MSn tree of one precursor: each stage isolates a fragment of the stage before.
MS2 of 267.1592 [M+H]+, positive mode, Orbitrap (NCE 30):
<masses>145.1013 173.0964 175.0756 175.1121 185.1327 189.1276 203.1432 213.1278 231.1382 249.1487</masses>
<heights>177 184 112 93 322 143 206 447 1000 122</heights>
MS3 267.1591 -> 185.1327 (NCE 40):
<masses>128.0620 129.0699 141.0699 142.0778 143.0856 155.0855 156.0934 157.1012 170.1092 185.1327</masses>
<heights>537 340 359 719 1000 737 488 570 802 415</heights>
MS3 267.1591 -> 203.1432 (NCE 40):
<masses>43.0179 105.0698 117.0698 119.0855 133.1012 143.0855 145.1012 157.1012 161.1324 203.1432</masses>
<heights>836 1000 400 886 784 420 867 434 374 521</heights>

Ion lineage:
C15H23O4+ -(CH6O4)-> C14H17+
C15H23O4+ -(CH4O3)-> C14H19O+
Question: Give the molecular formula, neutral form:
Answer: C15H22O4
Question: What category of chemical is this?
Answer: Prenol lipids / Terpene lactones
Question: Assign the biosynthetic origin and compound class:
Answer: Terpenoids; Sesquiterpenoids; Guaiane sesquiterpenoids
Question: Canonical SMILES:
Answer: CC1=C2CC3C(CCC3(C)O)C(C)(O)CC2OC1=O
Question: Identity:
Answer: Zedoalactone c
